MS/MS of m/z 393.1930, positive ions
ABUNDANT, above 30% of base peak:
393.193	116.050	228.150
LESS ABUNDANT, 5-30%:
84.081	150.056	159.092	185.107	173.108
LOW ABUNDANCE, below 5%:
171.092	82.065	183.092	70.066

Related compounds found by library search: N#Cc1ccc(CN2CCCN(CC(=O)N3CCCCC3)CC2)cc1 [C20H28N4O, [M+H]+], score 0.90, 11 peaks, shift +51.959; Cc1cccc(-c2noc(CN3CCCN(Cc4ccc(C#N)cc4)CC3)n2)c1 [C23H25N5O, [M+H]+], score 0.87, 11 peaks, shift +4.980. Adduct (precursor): [M+H]+. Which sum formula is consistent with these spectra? C22H24N4O3. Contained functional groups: amide; tertiary amine; nitrile; benzene ring. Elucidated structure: N#Cc1ccc(CN2CCCN(CC(=O)Nc3ccc4c(c3)OCO4)CC2)cc1. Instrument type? Bruker timsTOF Pro 2. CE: stepped 20/40/60 eV. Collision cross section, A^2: 194.4.
